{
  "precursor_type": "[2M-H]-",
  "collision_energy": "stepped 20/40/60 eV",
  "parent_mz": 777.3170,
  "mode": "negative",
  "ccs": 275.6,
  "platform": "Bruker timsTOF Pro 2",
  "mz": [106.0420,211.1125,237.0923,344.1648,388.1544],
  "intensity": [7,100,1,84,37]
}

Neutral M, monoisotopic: 389.1627. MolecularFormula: C24H23NO4. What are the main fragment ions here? 388.1544 C24H22NO4-; 344.1648 C23H22NO2-; 211.1125 C15H15O-; 106.0420 C7H6O-. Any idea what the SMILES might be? Cc1cccc(COc2cccc(CC(=O)Nc3cccc(CC(=O)O)c3)c2)c1. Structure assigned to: 2-[3-(2-{3-[(3-methylphenyl)methoxy]phenyl}acetamido)phenyl]acetic acid.
